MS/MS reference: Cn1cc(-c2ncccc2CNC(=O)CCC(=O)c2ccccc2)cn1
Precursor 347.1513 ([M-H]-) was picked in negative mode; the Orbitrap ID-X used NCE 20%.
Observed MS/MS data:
MAJOR, over 30%	347.150, 269.103, 187.098
MODERATE, 5 to 30%	159.044, 156.056, 133.065
MINOR, up to 5%	303.159, 158.060
